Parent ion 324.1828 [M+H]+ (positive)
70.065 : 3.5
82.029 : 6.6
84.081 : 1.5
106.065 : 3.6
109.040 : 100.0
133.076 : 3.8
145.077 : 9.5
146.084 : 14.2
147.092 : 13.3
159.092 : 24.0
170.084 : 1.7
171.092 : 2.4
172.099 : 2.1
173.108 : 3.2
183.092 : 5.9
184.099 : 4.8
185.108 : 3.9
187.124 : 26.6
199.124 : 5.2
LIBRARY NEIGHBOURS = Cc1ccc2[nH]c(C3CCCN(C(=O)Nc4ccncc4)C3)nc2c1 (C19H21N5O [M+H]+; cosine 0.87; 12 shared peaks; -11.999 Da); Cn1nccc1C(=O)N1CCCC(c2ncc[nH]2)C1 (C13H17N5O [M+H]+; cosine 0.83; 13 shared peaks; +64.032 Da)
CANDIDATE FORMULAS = C18H21N5O (+2.8 ppm), C18H29NS2 (+4.3 ppm), C14H27ClFN3O2 (-6.4 ppm), C16H31Cl2NO (-8.5 ppm); 21 CHNOPSFCl formulas within 10 ppm
FORMULA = C18H21N5O
PRECURSOR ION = C18H22N5O+
GROUPS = amide; benzene ring; piperidine; imidazole; pyrazole
SMILES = Cc1ccc2[nH]c(C3CCCN(C(=O)c4cn[nH]c4C)C3)nc2c1
NAME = 5-methyl-2-[1-(5-methyl-1H-pyrazole-4-carbonyl)piperidin-3-yl]-1H-1,3-benzodiazole
INSTRUMENT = Bruker timsTOF Pro 2
COLLISION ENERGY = 60 eV
CCS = 178.7
